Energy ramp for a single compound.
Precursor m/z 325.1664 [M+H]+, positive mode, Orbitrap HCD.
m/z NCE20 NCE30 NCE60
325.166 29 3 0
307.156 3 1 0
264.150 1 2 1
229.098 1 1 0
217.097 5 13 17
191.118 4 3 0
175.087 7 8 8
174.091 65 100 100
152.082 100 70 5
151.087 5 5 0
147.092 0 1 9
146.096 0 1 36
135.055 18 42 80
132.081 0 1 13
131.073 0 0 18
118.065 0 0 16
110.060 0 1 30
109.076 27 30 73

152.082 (C7H10N3O+) rules the low-energy spectrum, and 174.091 (C11H12NO+) rules the high-energy one.
Formula	C18H20N4O2
Smiles	n1c(C)cccc1NC(=O)NC1CC(=O)N(c2ccc(C)cc2)C1
